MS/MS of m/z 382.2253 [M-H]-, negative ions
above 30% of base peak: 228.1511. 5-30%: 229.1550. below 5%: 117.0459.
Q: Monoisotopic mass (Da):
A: 383.2321
Q: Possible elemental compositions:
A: C13H31ClFN9O (+0.4 ppm), C21H29N5O2 (+1.2 ppm), C21H37NOS2 (+2.4 ppm), C14H34FN7S2 (+6.4 ppm), C16H27F2N9 (-8.3 ppm); 34 CHNOPSFCl formulas within 10 ppm
Q: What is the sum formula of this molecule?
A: C21H29N5O2
Q: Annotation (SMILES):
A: CC(=O)N1CC(CNC(=O)NC(c2nc3ccccc3[nH]2)C2CCCCC2)C1
Q: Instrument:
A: Bruker timsTOF Pro 2
Q: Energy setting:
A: 40 eV
Q: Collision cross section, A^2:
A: 198.3
